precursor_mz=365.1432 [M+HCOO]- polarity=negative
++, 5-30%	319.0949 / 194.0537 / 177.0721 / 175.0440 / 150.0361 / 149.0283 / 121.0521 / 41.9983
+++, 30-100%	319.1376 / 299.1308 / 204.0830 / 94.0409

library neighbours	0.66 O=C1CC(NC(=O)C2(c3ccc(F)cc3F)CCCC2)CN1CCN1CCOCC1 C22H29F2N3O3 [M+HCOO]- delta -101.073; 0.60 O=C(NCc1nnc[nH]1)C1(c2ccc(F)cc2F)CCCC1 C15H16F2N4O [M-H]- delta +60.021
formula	C16H18F2N4O
precursor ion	C17H19F2N4O3-
fragments	319.1376 C16H17F2N4O-, 299.1308 C16H16FN4O-, 204.0830 C12H11FNO-
smiles	CC(NC(=O)C1(c2ccc(F)cc2F)CCCC1)c1ncn[nH]1
instrument	Orbitrap ID-X, MSn scans merged into one pseudo-MS2
collision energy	merged NCE 15/20/40/60
